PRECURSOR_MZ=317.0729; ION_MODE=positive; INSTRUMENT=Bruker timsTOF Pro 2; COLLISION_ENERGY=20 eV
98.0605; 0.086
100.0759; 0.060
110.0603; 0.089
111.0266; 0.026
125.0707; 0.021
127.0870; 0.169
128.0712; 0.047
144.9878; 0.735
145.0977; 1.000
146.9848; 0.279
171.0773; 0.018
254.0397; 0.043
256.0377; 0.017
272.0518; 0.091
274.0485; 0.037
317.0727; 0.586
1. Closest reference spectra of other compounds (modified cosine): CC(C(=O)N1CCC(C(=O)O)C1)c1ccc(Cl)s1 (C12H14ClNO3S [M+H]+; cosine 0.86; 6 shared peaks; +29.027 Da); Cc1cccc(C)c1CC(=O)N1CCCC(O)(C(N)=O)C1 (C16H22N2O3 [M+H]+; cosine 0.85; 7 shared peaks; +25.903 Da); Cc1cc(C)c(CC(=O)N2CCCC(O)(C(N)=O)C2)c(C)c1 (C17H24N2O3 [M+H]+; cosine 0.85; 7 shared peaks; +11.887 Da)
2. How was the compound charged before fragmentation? [M+H]+
3. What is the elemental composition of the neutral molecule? C13H17ClN2O3S
4. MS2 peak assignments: 145.0977 C6H13N2O2+; 144.9878 C6H6ClS+; 127.0870 C6H11N2O+
5. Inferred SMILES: CC(C(=O)N1CCC(O)(C(N)=O)CC1)c1ccc(Cl)s1
